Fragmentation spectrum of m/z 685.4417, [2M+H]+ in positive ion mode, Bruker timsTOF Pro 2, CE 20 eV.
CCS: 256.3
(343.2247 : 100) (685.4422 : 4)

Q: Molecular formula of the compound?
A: C18H26N6O
